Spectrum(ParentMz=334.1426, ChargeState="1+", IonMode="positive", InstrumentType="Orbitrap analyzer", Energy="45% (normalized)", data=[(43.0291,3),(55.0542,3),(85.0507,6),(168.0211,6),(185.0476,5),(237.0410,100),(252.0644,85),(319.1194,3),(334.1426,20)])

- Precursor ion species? [M+H]+
- Detected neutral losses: CH3 (a methyl radical) to 319.1194
- Which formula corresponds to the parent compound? C16H20ClN5O
- What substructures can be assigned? methoxy, benzene ring, aryl chloride
- Compound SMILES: COc1ccc(Cl)cc1-c1nc(N)nc(NC2CCCCC2)n1
